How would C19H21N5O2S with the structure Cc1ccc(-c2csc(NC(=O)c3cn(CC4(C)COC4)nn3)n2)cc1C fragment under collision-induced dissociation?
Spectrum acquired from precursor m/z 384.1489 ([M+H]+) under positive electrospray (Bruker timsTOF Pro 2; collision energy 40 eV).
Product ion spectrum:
163.056/24; 205.081/70 C11H13N2S+; 217.080/100; 229.080/38; 231.060/98 C12H11N2OS+; 245.076/28; 256.092/20; 257.076/19
Collision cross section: 202.9
